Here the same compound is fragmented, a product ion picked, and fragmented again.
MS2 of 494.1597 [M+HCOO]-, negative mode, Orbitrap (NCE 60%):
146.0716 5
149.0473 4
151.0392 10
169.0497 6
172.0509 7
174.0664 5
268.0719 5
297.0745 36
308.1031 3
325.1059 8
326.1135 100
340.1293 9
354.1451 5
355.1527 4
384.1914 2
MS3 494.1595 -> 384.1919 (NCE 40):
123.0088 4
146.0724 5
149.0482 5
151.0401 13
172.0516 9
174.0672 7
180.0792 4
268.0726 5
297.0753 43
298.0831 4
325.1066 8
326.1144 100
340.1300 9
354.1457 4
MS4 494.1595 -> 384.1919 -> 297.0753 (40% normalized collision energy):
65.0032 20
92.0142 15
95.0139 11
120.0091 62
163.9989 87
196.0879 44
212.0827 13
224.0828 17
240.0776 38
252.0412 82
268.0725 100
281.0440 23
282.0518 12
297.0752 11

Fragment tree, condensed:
C22H28N3O8S- -(CH2O4S)-> C21H26N3O4-
1. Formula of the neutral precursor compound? C21H27N3O6S
2. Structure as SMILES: CCOc1cc(C(=O)Nc2ccc3c(c2)N(C)S(=O)(=O)N3C)cc(OCC)c1OCC
